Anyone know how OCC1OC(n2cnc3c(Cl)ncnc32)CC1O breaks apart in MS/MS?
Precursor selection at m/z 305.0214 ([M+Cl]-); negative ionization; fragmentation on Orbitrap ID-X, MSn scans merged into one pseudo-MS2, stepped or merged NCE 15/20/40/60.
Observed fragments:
90.0098:18.9
117.0207:22.2
152.9971:100.0
305.0201:6.0
